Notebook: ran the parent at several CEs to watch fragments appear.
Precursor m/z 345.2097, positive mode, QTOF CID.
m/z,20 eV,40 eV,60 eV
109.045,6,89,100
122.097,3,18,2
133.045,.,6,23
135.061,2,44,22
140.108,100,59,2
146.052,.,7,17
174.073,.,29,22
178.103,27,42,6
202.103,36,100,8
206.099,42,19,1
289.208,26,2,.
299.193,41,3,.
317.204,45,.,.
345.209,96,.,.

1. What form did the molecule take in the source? [M+H]+
2. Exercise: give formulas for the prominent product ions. 206.099 C12H13FNO+, 178.103 C11H13FN+, 174.073 C11H9FN+, 146.052 C10H7F+, 135.061 C9H8F+, 133.045 C9H6F+, 109.045 C7H6F+
3. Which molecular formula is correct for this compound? C19H25FN4O
4. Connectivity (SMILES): CC(C)CCn1cc(C(=O)N2CCCC2Cc2ccc(F)cc2)nn1
